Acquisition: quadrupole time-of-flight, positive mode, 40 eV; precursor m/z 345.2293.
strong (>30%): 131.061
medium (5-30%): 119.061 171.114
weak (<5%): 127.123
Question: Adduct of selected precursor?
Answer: [M+H]+
Question: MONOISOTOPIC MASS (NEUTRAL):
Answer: 344.2212
Question: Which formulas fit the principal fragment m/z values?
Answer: 171.114 C8H15N2O2+; 131.061 C8H7N2+; 119.061 C7H7N2+
Question: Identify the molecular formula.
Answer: C19H28N4O2
Question: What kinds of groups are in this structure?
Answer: tertiary amine, carbamate, pyridine, piperidine, imidazole
Question: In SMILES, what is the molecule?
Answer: CC(C)(C)OC(=O)NCC1CCCN(Cc2cnc3ccccn23)C1
